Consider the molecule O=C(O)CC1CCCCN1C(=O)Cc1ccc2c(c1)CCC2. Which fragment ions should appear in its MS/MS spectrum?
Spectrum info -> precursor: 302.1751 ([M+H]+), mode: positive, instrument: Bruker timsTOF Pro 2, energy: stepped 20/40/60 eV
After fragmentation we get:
productMz 84.0814 | intensity 72 | id C5H10N+ / productMz 91.0547 | intensity 19 | id C7H7+ /
productMz 115.0548 | intensity 6 | id C9H7+ / productMz 116.0626 | intensity 11 | id C9H8+ /
productMz 126.0920 | intensity 4 | id C7H12NO+ / productMz 129.0703 | intensity 5 | id C10H9+ /
productMz 131.0861 | intensity 86 | id C10H11+ / productMz 144.1025 | intensity 100 | id C7H14NO2+ /
productMz 242.1546 | intensity 15 | id C16H20NO+ / productMz 284.1652 | intensity 12 | id C18H22NO2+ /
productMz 302.1757 | intensity 47 | id C18H24NO3+
